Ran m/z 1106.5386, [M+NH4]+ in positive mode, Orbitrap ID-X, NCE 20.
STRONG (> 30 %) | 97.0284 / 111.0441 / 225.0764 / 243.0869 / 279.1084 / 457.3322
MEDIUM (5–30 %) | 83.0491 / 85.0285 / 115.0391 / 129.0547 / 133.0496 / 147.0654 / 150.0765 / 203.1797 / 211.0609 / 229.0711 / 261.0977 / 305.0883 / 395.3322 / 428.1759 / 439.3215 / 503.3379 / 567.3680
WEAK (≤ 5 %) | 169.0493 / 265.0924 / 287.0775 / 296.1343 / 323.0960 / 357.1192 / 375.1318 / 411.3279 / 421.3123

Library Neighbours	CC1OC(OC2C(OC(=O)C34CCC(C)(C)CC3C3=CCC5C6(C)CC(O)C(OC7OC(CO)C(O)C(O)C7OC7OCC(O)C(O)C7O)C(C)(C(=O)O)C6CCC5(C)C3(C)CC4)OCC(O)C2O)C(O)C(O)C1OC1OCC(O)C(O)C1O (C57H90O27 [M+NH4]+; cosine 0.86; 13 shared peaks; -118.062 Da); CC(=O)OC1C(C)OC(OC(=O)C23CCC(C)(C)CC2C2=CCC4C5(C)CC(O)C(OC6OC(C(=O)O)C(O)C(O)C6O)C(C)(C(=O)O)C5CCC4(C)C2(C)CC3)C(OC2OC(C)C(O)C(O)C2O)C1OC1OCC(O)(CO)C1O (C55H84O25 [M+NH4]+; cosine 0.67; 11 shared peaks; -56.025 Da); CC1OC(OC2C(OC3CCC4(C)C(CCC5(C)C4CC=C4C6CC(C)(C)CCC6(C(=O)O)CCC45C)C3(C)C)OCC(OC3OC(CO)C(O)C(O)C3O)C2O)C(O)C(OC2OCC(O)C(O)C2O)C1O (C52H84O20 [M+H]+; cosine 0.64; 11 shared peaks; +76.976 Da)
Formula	C52H80O24
Fragments	279.1084 C11H19O8+; 243.0869 C11H15O6+; 97.0284 C5H5O2+
Class	Terpene glycosides
Groups	carboxylic acid, ester, alcohol, glycoside
Name	3-GluA-28-Xyl(1-4)Rha(1-2)Ara Medicagenic acid (NMR)
Smiles	CC1OC(OC2C(OC(=O)C34CCC(C)(C)CC3C3=CCC5C6(C)CC(O)C(OC7OC(C(=O)O)C(O)C(O)C7O)C(C)(C(=O)O)C6CCC5(C)C3(C)CC4)OCC(O)C2O)C(O)C(O)C1OC1OCC(O)C(O)C1O
Reported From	Medicago truncatula, Medicago sativa, Medicago citrina
